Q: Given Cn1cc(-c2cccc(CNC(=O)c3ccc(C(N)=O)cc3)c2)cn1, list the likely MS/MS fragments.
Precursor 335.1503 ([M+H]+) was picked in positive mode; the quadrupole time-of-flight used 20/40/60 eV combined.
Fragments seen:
mass=77.0388, height=6.7 <C6H5+>; mass=103.0547, height=5.7; mass=105.0338, height=16.6 <C7H5O+>; mass=130.0657, height=7.5; mass=144.0818, height=8.8; mass=155.0613, height=6.1 <C10H7N2+>; mass=171.0925, height=20.2 <C11H11N2+>; mass=247.1230, height=13.4; mass=290.1292, height=13.3 <C18H16N3O+>; mass=318.1243, height=100.0 <C19H16N3O2+>; mass=335.1508, height=27.2 <C19H19N4O2+>.
Collision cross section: 173.9
